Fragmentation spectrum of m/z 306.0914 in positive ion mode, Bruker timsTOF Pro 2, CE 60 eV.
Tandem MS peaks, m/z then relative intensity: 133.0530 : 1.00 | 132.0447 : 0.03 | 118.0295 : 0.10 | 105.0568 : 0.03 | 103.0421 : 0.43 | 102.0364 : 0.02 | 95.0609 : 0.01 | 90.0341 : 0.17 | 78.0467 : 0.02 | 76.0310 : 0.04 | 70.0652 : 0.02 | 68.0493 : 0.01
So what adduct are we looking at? [M+H]+. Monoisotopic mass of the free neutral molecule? 305.0834. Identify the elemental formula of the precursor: C14H16N3O3S+. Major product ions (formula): 76.0310 C6H4+. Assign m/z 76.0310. C6H4+. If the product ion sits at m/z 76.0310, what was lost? C8H12N3O3S. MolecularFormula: C14H15N3O3S. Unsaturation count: 9. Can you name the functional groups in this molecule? carboxylic acid; methoxy; benzene ring; pyrrolidine. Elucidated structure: COc1ccc(-c2nnc(N3CCCC3C(=O)O)s2)cc1.
